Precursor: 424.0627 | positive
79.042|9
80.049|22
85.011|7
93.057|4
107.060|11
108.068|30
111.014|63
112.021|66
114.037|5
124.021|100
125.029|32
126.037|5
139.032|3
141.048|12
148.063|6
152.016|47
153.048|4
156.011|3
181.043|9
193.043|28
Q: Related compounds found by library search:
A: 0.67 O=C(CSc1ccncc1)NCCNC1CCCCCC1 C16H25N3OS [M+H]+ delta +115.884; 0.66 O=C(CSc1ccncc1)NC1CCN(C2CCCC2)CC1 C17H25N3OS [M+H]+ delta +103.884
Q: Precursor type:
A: [M+H]+
Q: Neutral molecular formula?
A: C17H17N3O6S2
Q: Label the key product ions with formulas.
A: 152.016 C7H6NOS+, 125.029 C6H7NS+, 124.021 C6H6NS+, 112.021 C5H6NS+, 111.014 C5H5NS+
Q: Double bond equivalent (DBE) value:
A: 11
Q: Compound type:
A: Carboxylic acids and derivatives / Amino acids, peptides, and analogues
Q: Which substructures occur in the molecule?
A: carboxylic acid; ester; amide; lactam; thioether; pyridine
Q: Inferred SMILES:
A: CC(=O)OCC1=C(C(=O)O)N2C(=O)C(NC(=O)CSc3ccncc3)C2SC1
Q: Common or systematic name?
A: cephapirin
Q: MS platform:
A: Orbitrap ID-X
Q: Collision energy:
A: NCE 60%
